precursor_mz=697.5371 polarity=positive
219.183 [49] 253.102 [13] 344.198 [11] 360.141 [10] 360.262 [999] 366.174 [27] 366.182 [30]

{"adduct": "[2M+Na]+", "neutral_mass": "337.2729", "formula": "C19H35N3O2", "precursor_ion": "C38H70N6NaO4+", "fragments": "360.262 C19H35N3NaO2+, 219.183 C12H24N2Na+", "smiles": "C1CC1(CCO)CNC(=O)NC1CCC(N2CCC(C)CC2)CC1", "instrument": "Bruker timsTOF Pro 2", "collision_energy": "stepped 20/40/60 eV", "ccs": "265.0"}
